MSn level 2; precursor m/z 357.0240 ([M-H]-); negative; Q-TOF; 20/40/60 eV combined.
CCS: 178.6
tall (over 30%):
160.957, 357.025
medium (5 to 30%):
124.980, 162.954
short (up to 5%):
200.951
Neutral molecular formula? C15H16Cl2N2O2S
What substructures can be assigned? amide, benzene ring, thiazole, aryl chloride
Inferred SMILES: CC(C)(C)c1ncsc1NC(=O)COc1cc(Cl)ccc1Cl
